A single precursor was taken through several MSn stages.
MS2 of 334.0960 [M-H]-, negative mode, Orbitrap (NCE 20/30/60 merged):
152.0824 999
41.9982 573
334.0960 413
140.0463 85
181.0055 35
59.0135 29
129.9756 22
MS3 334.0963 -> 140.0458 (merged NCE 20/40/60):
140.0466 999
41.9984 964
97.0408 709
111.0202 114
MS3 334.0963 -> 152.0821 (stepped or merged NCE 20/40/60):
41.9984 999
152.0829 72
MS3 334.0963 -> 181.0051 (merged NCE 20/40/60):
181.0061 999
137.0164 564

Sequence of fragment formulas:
C16H17ClN3O3- -(C9H7ClO2)-> C7H10N3O-
formula	C16H18ClN3O3
smiles	Cc1nn(C)c(C)c1C(=O)NC(CC(=O)O)c1cccc(Cl)c1
name	3-(3-chlorophenyl)-3-[(1,3,5-trimethyl-1H-pyrazol-4-yl)formamido]propanoic acid
